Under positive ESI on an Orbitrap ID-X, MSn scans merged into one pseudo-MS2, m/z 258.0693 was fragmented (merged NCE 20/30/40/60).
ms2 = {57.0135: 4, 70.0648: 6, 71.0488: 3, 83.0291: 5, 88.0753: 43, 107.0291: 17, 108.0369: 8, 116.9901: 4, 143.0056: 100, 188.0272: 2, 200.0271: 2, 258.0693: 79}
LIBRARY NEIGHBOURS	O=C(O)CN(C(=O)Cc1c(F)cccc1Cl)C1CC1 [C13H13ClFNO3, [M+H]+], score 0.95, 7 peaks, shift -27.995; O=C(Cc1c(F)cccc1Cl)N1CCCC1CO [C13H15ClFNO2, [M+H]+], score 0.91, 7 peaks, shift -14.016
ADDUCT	[M+H]+
CANDIDATE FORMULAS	C12H13ClFNO2 (+0.5 ppm), C7H10F3N3O4 (-1.2 ppm), C5H13ClFN7S (-2.1 ppm), C10H9F2N3O3 (+3.2 ppm), C8H11F4N3S (+4.1 ppm); 11 CHNOPSFCl formulas within 5 ppm
FORMULA	C12H13ClFNO2
GROUPS	amide; alcohol; benzene ring; aryl fluoride; aryl chloride
SMILES	O=C(Cc1c(F)cccc1Cl)N1CC(CO)C1
